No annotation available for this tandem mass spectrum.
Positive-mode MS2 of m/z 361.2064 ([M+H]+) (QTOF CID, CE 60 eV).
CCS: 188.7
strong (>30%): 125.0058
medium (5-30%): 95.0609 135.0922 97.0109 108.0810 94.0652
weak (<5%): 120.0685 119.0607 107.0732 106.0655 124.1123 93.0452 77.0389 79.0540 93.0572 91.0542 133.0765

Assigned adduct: [M+H]+. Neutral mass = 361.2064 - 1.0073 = 360.1991 Da.
formula_candidates=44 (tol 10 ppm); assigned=C19H28N4OS; error=+2.1 ppm; rdbe=8
Fragment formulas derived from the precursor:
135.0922 C8H11N2+, loss of C11H18N2OS
125.0058 C6H5OS+, loss of C13H24N4
120.0685 C7H8N2+, loss of C12H21N2OS
108.0810 C7H10N+, loss of C12H19N3OS
97.0109 C5H5S+, loss of C14H24N4O
95.0609 C5H7N2+, loss of C14H22N2OS
94.0652 C6H8N+, loss of C13H21N3OS
Best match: CCN1CCCC(CN(C)C(=O)c2sccc2C)C1c1cnn(C)c1 [C19H28N4OS]
